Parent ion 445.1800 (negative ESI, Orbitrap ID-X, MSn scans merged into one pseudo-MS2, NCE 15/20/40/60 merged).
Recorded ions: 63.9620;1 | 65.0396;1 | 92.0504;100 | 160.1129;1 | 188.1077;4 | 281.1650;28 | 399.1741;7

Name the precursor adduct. [M+HCOO]-. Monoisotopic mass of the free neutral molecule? 400.1821. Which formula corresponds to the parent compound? C22H28N2O3S. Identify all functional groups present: sulfone, urea, benzene ring. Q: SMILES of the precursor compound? CC(C)(C)c1ccc(CN(C(=O)Nc2ccccc2)C2CCS(=O)(=O)C2)cc1. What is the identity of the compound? 1-(4-tert-butylbenzyl)-1-(1,1-dioxidotetrahydrothiophen-3-yl)-3-phenylurea.
